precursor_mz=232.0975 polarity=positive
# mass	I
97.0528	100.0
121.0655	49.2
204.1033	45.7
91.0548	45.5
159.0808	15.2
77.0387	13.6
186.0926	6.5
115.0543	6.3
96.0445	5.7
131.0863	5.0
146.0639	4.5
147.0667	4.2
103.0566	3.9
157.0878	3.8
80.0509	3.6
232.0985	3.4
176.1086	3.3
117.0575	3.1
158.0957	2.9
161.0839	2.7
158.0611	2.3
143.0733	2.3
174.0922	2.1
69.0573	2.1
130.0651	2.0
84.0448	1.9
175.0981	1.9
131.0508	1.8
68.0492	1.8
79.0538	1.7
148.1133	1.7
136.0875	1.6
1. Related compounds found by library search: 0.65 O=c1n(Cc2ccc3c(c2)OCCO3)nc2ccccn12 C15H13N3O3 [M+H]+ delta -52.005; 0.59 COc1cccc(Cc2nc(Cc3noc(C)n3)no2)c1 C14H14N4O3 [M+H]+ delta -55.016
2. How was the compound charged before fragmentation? [M+H-H2O]+
3. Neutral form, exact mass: 249.1001
4. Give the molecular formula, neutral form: C13H15NO4
5. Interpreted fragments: 204.1033 C12H14NO2+, 121.0655 C8H9O+, 97.0528 C5H7NO+, 91.0548 C7H7+, 77.0387 C6H5+
6. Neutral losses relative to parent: CO (carbon monoxide) to 204.1033
7. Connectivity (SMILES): C(Oc1ccccc1C)C(=O)NC1(C(=O)O)CC1
8. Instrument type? Bruker timsTOF Pro 2
9. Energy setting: 20/40/60 eV combined
10. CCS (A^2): 157.2
